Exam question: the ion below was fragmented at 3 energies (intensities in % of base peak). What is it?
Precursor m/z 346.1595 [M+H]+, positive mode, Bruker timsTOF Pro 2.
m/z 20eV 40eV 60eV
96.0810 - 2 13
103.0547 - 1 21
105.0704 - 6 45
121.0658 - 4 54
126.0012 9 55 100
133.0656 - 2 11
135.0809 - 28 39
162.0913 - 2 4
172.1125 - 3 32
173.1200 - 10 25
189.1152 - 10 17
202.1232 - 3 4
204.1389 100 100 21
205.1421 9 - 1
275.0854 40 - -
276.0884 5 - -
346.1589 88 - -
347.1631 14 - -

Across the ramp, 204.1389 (C13H18NO+) is the base peak at the low end and 126.0012 (C5H4NOS+) at the high end.
Formula	C18H23N3O2S
Smiles	O=C(NC(CN1CCCC1)c1ccc(OC)cc1)c1csnc1C
